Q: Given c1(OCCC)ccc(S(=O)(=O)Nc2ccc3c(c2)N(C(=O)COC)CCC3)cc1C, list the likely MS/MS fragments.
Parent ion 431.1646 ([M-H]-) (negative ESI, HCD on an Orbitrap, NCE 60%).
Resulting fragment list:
> 107.0502 2 = C7H7O-
> 122.0369 3
> 137.0352 9
> 147.0923 3 = C9H11N2-
> 191.0823 8 = C10H11N2O2-
> 225.1159 2
> 251.1185 5
> 252.1268 100
> 309.1261 2
> 323.1409 9
> 324.1483 12
